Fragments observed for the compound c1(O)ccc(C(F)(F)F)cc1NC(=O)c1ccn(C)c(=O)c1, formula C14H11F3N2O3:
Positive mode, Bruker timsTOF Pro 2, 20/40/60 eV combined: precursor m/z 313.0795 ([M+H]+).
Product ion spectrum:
78.034 9
80.050 37
108.045 30
109.052 27
136.040 69
275.063 24
293.074 100
313.080 39
Collision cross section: 173.0
